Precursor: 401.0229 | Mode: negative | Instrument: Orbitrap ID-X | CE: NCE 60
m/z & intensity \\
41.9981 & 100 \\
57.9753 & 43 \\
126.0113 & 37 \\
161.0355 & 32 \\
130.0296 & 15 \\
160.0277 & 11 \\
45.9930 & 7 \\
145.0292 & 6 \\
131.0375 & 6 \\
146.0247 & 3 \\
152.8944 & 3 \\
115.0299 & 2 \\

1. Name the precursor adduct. [M-H]-
2. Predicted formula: C16H11ClN6O3S
3. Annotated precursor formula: C16H10ClN6O3S-
4. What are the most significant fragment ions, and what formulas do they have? 57.9753 CNS-; 45.9930 NO2-; 41.9981 CNO-
5. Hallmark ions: 41.9981 = cyanate
6. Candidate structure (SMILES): NC(=S)n1[nH]c(-c2ccc([N+](=O)[O-])cc2)c(N=Nc2cccc(Cl)c2)c1=O
